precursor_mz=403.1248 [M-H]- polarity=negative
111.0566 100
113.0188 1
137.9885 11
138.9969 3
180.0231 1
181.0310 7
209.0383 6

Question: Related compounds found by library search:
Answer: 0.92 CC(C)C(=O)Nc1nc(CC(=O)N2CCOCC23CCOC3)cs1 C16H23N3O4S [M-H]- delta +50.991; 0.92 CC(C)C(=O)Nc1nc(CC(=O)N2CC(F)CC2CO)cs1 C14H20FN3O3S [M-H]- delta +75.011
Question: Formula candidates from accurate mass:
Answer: C19H21FN4O3S (+0.6 ppm), C16H25ClF4N2OS (+2.1 ppm), C17H29N2O3PS2 (-9.0 ppm), C12H15F3N10O3 (+9.9 ppm), C16H24F4O5S (+9.9 ppm); 169 CHNOPSFCl formulas within 10 ppm
Question: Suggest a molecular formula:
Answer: C19H21FN4O3S
Question: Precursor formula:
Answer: C19H20FN4O3S-
Question: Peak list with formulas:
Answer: 209.0383 C9H9N2O2S-, 137.9885 C5H2N2OS-, 111.0566 C5H7N2O-
Question: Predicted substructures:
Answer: amide; lactam; benzene ring; piperazine; thiazole; aryl fluoride
Question: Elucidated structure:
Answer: CC(C)C(=O)Nc1nc(CC(=O)N2CCNC(=O)C2c2ccccc2F)cs1
Question: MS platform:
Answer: Bruker timsTOF Pro 2
Question: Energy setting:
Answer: 60 eV
Question: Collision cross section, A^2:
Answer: 197.8
